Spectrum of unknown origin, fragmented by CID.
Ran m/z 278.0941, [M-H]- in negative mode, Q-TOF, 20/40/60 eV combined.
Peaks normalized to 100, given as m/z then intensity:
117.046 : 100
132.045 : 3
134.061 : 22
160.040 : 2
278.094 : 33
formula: C16H13N3O2
name: N-(2,3-dihydro-1-benzofuran-4-yl)pyrazolo[1,5-a]pyridine-3-carboxamide
smiles: O=C(Nc1cccc2c1CCO2)c1cnn2ccccc12
